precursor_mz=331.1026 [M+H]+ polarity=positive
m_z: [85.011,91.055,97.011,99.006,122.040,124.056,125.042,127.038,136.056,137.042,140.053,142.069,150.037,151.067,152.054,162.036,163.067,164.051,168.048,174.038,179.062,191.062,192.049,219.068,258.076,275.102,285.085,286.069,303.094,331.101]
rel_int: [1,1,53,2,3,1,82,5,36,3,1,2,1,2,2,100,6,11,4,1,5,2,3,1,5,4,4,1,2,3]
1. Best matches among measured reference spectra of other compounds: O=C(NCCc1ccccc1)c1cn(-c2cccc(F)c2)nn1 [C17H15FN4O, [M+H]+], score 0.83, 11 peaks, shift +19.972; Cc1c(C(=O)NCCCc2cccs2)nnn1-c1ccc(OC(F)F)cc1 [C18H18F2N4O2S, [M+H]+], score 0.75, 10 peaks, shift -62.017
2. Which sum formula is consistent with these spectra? C16H15FN4OS
3. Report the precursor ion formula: C16H16FN4OS+
4. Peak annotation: 168.048 C8H10NOS+, 125.042 C7H9S+, 97.011 C5H5S+
5. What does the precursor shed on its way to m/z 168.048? C8H6FN3
6. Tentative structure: c1cc(F)ccc1-n1cc(C(=O)NCC(C)c2ccsc2)nn1
7. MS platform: Bruker timsTOF Pro 2
8. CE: 20 eV
9. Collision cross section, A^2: 177.4
